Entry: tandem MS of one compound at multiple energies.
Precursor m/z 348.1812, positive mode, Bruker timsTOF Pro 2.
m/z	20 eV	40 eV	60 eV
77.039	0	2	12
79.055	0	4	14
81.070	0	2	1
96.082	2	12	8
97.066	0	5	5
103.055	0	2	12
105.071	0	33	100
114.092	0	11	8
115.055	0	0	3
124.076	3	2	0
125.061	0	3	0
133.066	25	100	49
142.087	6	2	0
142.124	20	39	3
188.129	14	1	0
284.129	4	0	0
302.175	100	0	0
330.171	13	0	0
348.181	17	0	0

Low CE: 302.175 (C18H24NO3+) most intense. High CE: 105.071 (C8H9+) most intense.
{"adduct": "[M+H]+", "fragments": "330.171 C19H24NO4+, 302.175 C18H24NO3+, 188.129 C9H18NO3+, 142.124 C8H16NO+, 133.066 C9H9O+, 114.092 C6H12NO+, 105.071 C8H9+, 103.055 C8H7+", "formula": "C19H25NO5", "smiles": "CCOC1CC(NC(=O)C2CCOc3ccccc32)(C(=O)O)C1(C)C"}
